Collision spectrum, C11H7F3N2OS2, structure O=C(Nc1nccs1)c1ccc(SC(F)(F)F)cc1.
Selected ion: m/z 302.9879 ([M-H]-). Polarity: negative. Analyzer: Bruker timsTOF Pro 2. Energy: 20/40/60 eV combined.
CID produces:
<peaks>
> mz: 97.9944 int: 20.7
> mz: 100.9680 int: 5.9
> mz: 108.0039 int: 4.3
> mz: 132.9992 int: 24.7
> mz: 176.0052 int: 30.8
> mz: 233.9925 int: 3.9
> mz: 245.0007 int: 49.6
> mz: 302.9882 int: 100.0
</peaks>
